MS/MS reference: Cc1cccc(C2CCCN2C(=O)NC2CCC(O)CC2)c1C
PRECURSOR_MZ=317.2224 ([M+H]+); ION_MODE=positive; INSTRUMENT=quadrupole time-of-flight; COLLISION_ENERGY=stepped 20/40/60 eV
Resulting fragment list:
<peaks>
317.2229;1000
70.0653;683
159.1175;395
144.0940;178
129.0703;170
133.0655;150
105.0701;100
131.0858;100
119.0858;97
176.1440;83
117.0702;52
81.0700;51
</peaks>
CCS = 182.8
